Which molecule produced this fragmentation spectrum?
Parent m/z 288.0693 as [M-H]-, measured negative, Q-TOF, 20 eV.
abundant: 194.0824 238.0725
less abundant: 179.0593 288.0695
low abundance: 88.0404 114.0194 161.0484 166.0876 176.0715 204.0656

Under [M-H]-, neutral M equals 288.0693 + 1.0073 = 289.0766 Da.
formula_candidates=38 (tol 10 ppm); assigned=C12H13F2NO5; error=+1.4 ppm; rdbe=6
Proposed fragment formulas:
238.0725 C11H12NO5-, loss of CF2
194.0824 C10H12NO3-, loss of C2F2O2
179.0593 C9H9NO3-, loss of C3H3F2O2
161.0484 C9H7NO2-, loss of C3H5F2O3
Give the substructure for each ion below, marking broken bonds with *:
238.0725 *Oc1c(OC)cccc1C(=O)NC(C)C(=O)O
194.0824 *Oc1c(OC)cccc1C(=O)NC(*)C
The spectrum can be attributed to (2R)-2-{[2-(difluoromethoxy)-3-methoxyphenyl]formamido}propanoic acid, C12H13F2NO5, COc1cccc(C(=O)NC(C)C(=O)O)c1OC(F)F.
